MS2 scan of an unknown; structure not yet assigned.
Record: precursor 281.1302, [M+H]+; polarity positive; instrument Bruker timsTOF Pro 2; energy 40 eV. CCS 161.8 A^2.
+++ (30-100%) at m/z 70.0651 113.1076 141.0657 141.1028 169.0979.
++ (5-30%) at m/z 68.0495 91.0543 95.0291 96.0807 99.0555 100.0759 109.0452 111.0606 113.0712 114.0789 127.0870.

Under [M+H]+, neutral M equals 281.1302 - 1.0073 = 280.1229 Da.
25 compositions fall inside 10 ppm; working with C14H17FN2O3 (+2.2 ppm; RDBE 7).
Formulas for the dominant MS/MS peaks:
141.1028 C7H13N2O+, loss of C7H5FO2
141.0657 C6H9N2O2+, loss of C8H9FO
113.1076 C6H13N2+, loss of C8H5FO3
99.0555 C4H7N2O+, loss of C10H11FO2
70.0651 C4H8N+, loss of C10H10FNO3
Solution: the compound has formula C14H17FN2O3 and SMILES CCN1CCN(CCOc2ccc(F)cc2)C(=O)C1=O.
